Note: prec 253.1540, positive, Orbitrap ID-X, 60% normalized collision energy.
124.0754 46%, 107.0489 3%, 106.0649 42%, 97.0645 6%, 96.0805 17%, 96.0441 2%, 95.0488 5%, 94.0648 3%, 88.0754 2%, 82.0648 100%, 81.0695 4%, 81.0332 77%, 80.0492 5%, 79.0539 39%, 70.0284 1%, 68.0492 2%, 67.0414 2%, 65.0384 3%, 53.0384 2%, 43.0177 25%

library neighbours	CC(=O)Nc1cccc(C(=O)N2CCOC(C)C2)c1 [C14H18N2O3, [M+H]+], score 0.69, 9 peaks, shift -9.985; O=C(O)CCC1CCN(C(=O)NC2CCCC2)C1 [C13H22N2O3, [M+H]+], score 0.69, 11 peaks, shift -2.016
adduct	[M+H]+
neutral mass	252.1474
formula	C13H20N2O3
fragments	124.0754 C7H10NO+; 82.0648 C5H8N+; 81.0332 C5H5O+
smiles	CC(=O)NCC(c1ccc(C)o1)N1CCOCC1
